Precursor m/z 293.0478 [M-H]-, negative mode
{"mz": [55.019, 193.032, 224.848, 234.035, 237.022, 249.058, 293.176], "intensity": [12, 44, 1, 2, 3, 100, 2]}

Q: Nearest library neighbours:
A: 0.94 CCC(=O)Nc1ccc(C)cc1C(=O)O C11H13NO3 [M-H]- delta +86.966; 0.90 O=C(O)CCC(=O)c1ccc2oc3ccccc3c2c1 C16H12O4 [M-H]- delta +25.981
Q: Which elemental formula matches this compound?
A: C14H14O5S
Q: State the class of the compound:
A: 1-benzothiophenes
Q: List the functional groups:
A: carboxylic acid, ketone, methoxy, benzene ring, thiophene
Q: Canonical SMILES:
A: s1c(C(=O)CCC(=O)O)cc2cc(OC)c(OC)cc12
Q: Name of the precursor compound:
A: MSA-2
Q: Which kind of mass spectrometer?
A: Orbitrap ID-X
Q: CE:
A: 15% (normalized)
